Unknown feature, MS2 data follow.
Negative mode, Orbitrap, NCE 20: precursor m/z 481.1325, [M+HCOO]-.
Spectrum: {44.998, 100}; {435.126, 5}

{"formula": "C20H25ClN4O3S", "smiles": "CCn1c(CNC(=O)C2CCC2)nc2c1CN(S(=O)(=O)c1ccc(Cl)cc1)CC2"}
